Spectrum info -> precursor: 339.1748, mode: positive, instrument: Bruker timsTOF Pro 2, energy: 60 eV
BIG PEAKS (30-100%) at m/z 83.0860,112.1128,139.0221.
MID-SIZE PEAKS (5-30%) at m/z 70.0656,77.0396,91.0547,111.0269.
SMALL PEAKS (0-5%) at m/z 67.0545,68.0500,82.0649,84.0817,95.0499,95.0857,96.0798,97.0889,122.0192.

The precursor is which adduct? [M+H]+
What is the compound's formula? C17H26N2O3S
Write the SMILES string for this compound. Cc1ccc(S(=O)(=O)CCC(=O)NC2CCNCC2(C)C)cc1
